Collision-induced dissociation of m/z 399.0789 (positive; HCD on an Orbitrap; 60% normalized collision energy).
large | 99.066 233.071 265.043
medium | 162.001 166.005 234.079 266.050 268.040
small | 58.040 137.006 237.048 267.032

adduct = [M+H]+
formula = C18H15ClN6OS
smiles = Cc1nnc(SCc2nc3ccccc3c(=O)n2-c2ccccc2Cl)n1N
